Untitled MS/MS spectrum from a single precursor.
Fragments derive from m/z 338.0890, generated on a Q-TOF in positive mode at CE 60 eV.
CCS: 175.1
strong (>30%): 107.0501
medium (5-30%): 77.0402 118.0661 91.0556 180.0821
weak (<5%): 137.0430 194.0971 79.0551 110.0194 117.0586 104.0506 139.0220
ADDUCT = [M+H]+
FORMULA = C16H19NO3S2
SMILES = CN(Cc1ccc(S(C)=O)cc1)c1ccccc1S(C)(=O)=O
NAME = N-[(4-methanesulfinylphenyl)methyl]-2-methanesulfonyl-N-methylaniline
